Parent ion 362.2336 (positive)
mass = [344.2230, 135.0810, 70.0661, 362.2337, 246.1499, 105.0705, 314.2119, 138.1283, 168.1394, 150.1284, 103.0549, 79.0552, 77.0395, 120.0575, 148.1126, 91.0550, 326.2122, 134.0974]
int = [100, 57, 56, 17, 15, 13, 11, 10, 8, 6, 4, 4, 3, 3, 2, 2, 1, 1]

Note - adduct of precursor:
[M+H]+
Which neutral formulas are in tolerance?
C21H31NO4 (+2.8 ppm), C19H28FN5O (-4.1 ppm), C22H32FNS (+6.6 ppm); 22 CHNOPSFCl formulas within 10 ppm
What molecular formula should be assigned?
C21H31NO4
Give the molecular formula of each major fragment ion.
344.2230 C21H30NO3+, 135.0810 C9H11O+, 70.0661 C4H8N+
Neutral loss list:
H2O (water) to 344.2230
Molecular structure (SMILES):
COc1ccc(C(C)CC(=O)N2CCCC2C2COCCC2(C)O)cc1
Which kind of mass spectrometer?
Bruker timsTOF Pro 2
Which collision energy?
20/40/60 eV combined
CCS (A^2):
181.2
